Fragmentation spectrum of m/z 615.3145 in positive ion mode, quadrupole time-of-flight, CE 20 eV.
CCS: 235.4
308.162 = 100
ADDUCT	[2M+H]+
FORMULA	C15H21N3O4
PRECURSOR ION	C30H43N6O8+
RDBE	7
